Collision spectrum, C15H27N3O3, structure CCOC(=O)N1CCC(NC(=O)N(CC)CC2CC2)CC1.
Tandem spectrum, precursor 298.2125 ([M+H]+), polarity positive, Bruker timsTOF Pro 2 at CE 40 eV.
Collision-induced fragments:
# Mass,norm. int.
84.082,100
98.097,91
128.071,68
126.090,62
100.113,43
98.061,41
83.072,41
72.082,31
125.037,27
143.120,21
